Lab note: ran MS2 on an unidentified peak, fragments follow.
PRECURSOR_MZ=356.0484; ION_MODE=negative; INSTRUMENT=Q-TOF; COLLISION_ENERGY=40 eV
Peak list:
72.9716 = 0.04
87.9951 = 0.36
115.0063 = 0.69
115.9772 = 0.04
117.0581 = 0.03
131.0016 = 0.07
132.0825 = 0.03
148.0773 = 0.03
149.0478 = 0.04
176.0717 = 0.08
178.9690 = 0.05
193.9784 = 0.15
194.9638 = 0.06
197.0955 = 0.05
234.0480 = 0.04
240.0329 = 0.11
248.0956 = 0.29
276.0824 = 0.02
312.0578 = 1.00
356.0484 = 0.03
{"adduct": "[M-H]-", "formula": "C14H16ClN3O4S", "groups": "carboxylic acid; aniline nitrogen; sulfonamide; benzene ring; pyrazole; aryl chloride", "name": "2-(4-chloro-1-methyl-1H-pyrazole-5-sulfonamido)-3-(propan-2-yl)benzoic acid", "smiles": "CC(C)c1cccc(C(=O)O)c1NS(=O)(=O)c1c(Cl)cnn1C"}
